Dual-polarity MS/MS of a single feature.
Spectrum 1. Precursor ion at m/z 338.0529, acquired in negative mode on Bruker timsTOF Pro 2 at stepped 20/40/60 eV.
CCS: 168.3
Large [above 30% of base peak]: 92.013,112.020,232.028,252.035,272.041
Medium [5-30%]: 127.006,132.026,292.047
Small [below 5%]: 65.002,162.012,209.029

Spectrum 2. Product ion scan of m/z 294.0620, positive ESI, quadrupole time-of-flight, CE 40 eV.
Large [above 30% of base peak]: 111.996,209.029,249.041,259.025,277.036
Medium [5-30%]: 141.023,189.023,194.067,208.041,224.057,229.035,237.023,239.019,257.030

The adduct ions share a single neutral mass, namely 293.0547 from 338.0529 as [M+HCOO]-, 293.0547 from 294.0620 as [M+H]+.
Molecular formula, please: C11H11ClF3N3O
Top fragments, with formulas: from the [M+H]+ precursor, 277.036 C11H9ClF3N2O+, 259.025 C11H7ClF3N2+, 257.030 C11H8ClF2N2O+, 249.041 C10H9ClF3N2+, 237.023 C11H7ClFN2O+
Top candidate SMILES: NC(=O)C1CN(c2ccc(Cl)cn2)CC1C(F)(F)F
